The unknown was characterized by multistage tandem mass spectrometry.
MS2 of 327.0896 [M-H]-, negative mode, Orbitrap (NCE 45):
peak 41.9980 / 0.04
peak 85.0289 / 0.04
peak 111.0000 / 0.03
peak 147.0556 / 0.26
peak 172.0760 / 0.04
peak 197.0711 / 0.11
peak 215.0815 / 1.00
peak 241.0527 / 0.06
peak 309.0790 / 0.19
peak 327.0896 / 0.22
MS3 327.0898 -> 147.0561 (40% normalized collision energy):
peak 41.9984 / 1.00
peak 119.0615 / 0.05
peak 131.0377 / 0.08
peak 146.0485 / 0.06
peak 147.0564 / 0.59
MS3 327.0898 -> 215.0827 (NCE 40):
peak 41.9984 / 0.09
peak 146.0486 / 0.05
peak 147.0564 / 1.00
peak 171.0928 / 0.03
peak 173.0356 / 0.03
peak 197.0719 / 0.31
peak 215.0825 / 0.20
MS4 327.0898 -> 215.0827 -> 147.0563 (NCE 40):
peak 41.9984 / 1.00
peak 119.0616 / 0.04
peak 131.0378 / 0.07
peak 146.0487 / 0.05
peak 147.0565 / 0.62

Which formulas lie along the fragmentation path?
C18H16ClN2O2- -(C10H9ClO)-> C8H7N2O-
C18H16ClN2O2- -(C6H5Cl)-> C12H11N2O2- -(C4H4O)-> C8H7N2O-
What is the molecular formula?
C18H17ClN2O2
Elucidated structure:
C1CC1C(=O)Nc1cccc(NC(=O)c2cccc(Cl)c2)c1C
